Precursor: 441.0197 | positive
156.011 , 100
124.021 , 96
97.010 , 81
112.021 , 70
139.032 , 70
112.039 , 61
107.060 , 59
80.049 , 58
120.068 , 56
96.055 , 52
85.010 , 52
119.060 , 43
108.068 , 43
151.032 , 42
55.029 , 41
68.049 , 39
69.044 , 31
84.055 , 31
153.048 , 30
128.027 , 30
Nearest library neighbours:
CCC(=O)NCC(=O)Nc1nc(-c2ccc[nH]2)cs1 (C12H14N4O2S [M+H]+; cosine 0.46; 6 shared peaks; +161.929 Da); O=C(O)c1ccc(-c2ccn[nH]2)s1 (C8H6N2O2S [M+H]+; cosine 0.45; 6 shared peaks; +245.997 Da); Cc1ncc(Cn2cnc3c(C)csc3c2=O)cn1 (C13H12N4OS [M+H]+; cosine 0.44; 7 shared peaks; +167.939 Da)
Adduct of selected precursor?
[M+H]+
Formula:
C13H12N8O4S3
Fragment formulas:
156.011 C6H6NO2S+, 112.021 C5H6NS+, 85.010 C4H5S+, 69.044 C3H5N2+, 55.029 C2H3N2+
Chemical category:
Organoheterocyclic compounds > Lactams > Beta lactams
Annotation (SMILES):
O=C(Cn1cnnn1)NC1C(=O)N2C(C(=O)O)=C(CSc3nncs3)CSC12
Q: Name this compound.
Ceftezole
MS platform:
Orbitrap ID-X
Collision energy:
60% (normalized)
